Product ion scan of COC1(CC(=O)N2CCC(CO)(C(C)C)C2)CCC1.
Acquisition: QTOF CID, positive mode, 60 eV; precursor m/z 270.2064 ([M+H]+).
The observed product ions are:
m/z, Rel. Int.
81.070, 100
79.055, 95
110.098, 65
82.066, 55
91.054, 46
77.040, 40
108.081, 33
98.097, 29
96.082, 24
95.086, 23
84.081, 19
80.050, 17
